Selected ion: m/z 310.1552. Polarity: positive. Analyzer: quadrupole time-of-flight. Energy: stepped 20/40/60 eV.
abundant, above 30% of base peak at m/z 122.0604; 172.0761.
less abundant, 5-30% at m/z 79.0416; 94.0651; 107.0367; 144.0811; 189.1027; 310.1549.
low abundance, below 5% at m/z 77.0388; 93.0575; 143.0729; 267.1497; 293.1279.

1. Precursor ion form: [M+H]+
2. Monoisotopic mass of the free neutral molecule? 309.1477
3. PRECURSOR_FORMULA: C18H20N3O2+
4. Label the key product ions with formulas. 189.1027 C11H13N2O+; 172.0761 C11H10NO+; 144.0811 C10H10N+; 122.0604 C7H8NO+; 94.0651 C6H8N+
5. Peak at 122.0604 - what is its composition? C7H8NO+
6. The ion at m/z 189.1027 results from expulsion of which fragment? C7H7NO
7. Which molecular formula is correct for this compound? C18H19N3O2
8. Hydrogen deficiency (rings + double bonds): 11
9. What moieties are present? amide; benzene ring; pyridine
10. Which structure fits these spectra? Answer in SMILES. CCc1[nH]ccc1C(=O)NCc1cc2ccccc2n(C)c1=O
